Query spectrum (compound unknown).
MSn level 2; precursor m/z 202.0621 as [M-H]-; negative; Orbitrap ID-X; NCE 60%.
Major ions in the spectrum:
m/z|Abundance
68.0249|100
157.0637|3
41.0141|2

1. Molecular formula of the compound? C10H9N3O2
2. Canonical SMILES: Cc1cc(C(=O)O)ccc1-n1cncn1
